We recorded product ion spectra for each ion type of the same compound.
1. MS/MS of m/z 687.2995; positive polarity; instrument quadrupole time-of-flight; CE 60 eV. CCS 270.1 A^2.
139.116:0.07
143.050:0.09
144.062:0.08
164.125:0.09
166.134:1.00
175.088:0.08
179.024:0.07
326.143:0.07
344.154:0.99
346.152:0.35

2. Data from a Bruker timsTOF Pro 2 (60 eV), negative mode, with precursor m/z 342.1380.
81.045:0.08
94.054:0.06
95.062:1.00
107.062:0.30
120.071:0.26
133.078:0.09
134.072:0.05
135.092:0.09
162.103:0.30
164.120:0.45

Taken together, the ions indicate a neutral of 343.1461 from 687.2995 as [2M+H]+, 343.1453 from 342.1380 as [M-H]-.
formula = C19H22ClN3O
fragments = from the [M-H]- precursor, 164.120 C9H14N3-; 162.103 C9H12N3-; 135.092 C8H11N2-; 107.062 C6H7N2-; 95.062 C5H7N2-
smiles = C1C(C(=O)N2CCCC(c3cc(C)[nH]n3)C2)C1c1cccc(Cl)c1
